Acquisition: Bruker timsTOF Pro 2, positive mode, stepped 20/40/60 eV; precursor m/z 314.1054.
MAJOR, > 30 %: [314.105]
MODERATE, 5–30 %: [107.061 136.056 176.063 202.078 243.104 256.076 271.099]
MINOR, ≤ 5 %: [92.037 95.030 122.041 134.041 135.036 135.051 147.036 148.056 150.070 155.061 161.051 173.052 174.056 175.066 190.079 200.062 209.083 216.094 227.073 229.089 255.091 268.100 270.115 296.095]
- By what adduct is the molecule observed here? [M+H]+
- Which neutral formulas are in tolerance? C15H12FN5O2 (+2.0 ppm), C10H12F5N5O (+6.1 ppm), C11H18ClF2N3O3 (-7.5 ppm), C8H17FN5O5P (+9.5 ppm), C13H22Cl2FNO2 (-9.7 ppm); 46 CHNOPSFCl formulas within 10 ppm
- Proposed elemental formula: C15H12FN5O2
- What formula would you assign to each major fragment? 296.095 C15H11FN5O+; 268.100 C14H11FN5+; 95.030 C6H4F+
- Candidate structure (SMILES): Cc1cn2c3c(=O)[nH]c(=O)n(C)c3nc2n1-c1ccccc1F
- Proposed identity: 8-(2-fluorophenyl)-1,7-dimethyl-1H,2H,3H,4H,8H-imidazo[1,2-g]purine-2,4-dione
